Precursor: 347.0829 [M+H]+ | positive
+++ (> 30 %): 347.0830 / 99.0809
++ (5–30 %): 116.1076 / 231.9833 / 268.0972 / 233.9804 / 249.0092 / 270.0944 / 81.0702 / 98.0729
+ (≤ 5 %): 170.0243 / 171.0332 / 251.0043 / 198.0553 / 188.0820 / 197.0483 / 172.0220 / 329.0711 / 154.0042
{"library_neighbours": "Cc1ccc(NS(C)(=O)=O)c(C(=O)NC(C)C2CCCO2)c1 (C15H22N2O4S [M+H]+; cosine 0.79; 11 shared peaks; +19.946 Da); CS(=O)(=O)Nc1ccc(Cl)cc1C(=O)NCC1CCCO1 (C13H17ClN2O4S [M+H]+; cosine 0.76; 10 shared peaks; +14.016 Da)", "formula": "C14H19ClN2O4S", "fragments": "249.0092 C8H10ClN2O3S+, 231.9833 C8H7ClNO3S+, 116.1076 C6H14NO+, 99.0809 C6H11O+, 81.0702 C6H9+", "smiles": "CC(NC(=O)c1cc(Cl)ccc1NS(C)(=O)=O)C1CCCO1", "name": "5-chloro-2-methanesulfonamido-N-[1-(oxolan-2-yl)ethyl]benzamide", "instrument": "Bruker timsTOF Pro 2", "collision_energy": "20 eV", "ccs": "172.8"}
